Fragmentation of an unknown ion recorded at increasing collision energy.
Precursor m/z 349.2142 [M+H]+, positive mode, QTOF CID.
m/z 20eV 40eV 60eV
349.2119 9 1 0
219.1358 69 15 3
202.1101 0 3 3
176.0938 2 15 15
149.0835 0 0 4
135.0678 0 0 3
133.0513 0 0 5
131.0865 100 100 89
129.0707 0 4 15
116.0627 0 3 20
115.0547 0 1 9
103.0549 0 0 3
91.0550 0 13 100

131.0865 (C10H11+) rules the low-energy spectrum, and 91.0550 (C7H7+) rules the high-energy one.
FRAGMENTS: 219.1358 C10H15N6+; 176.0938 C8H10N5+; 131.0865 C10H11+; 129.0707 C10H9+; 116.0627 C9H8+; 91.0550 C7H7+
FORMULA: C20H24N6
SMILES: Cn1ncc2c(N3CCN(C4CCCc5ccccc54)CC3)ncnc21
